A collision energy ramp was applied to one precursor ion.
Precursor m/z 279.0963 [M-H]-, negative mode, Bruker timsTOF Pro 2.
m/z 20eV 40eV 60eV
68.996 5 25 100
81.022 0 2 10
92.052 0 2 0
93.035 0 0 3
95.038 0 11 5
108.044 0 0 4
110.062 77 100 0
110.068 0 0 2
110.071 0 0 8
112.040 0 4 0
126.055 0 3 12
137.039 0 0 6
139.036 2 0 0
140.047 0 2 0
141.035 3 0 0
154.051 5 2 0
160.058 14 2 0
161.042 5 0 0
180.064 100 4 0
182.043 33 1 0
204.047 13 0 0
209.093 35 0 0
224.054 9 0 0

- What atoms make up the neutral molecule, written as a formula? C11H15F3N2O3
- Translate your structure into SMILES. CC(C)(NC(=O)c1conc1CC)C(O)C(F)(F)F
- What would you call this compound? 3-ethyl-N-(4,4,4-trifluoro-3-hydroxy-2-methylbutan-2-yl)-1,2-oxazole-4-carboxamide
